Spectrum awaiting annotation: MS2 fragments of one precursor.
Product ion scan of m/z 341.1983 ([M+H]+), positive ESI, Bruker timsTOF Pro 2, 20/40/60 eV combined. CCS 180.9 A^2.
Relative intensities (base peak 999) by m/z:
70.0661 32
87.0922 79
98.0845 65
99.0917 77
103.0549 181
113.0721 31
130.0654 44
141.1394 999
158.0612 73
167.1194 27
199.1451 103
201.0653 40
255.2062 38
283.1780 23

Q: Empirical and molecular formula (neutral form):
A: C19H24N4O2
Q: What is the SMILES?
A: O=C(NCc1coc(-c2ccccc2)n1)N1CCN(CC2CC2)CC1
Q: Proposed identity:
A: 4-(cyclopropylmethyl)-N-[(2-phenyl-1,3-oxazol-4-yl)methyl]piperazine-1-carboxamide
